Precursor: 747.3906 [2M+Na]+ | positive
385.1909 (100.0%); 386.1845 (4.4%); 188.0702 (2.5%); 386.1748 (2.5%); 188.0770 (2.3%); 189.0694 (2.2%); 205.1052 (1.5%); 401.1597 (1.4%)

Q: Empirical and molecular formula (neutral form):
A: C23H26N2O2
Q: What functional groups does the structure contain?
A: amide, lactam, benzene ring
Q: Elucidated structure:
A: C1CCCC1(CNC(=O)c1cccc(N2CCCC2=O)c1)c1ccccc1
Q: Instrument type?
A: Bruker timsTOF Pro 2
Q: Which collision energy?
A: 60 eV
Q: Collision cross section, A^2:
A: 276.8
